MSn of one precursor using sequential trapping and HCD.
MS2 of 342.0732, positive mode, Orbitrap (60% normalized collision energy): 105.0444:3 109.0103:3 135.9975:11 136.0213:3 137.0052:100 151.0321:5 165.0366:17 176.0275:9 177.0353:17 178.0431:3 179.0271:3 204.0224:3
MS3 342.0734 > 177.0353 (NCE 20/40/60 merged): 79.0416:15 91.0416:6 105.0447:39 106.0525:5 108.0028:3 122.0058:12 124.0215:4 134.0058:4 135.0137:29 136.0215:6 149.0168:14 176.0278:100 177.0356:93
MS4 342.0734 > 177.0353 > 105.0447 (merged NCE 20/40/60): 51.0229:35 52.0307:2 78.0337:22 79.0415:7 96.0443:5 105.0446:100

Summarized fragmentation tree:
C17H16N3OS2+ -(C9H9OS)-> C8H7N3S+
How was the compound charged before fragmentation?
[M+H]+
Candidate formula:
C17H15N3OS2
Proposed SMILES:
c1(-c2cccnc2)csc(NC(=O)c2ccc(SCC)cc2)n1
